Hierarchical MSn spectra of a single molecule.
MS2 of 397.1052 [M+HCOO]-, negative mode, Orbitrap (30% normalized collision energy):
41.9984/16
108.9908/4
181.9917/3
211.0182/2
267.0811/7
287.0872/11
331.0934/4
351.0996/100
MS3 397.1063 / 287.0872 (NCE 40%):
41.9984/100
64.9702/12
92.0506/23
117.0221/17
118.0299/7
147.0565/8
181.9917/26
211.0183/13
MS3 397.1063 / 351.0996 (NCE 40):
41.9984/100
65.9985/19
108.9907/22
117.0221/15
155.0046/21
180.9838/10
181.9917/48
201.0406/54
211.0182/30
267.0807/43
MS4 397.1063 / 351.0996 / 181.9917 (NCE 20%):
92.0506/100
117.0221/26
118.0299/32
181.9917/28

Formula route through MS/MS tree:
C15H20F3N2O5S-, minus C3H4F2O2 gives C12H16FN2O3S-
C15H20F3N2O5S-, minus CH2O2 gives C14H18F3N2O3S-, minus C7H14F3N gives C7H4NO3S-
Question: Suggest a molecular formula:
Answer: C14H19F3N2O3S
Question: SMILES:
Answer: CCCCN(C)S(=O)(=O)c1ccc(NC(=O)CC(F)(F)F)cc1
